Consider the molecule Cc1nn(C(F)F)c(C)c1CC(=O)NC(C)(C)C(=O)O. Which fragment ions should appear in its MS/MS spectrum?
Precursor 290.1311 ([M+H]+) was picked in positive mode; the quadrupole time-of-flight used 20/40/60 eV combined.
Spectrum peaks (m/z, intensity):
big peaks: [109.0766; 159.0736 [C7H9F2N2+]; 290.1317 [C12H18F2N3O3+]]
mid-size peaks: [104.0712 [C4H10NO2+]; 187.0689 [C8H9F2N2O+]; 204.0950 [C8H12F2N3O+]; 205.0817; 244.1266 [C11H16F2N3O+]]
small peaks: [119.0570; 137.0711 [C7H9N2O+]; 139.0669 [C7H8FN2+]; 184.0891; 270.1256 [C12H17FN3O3+]]
Collision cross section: 166.1
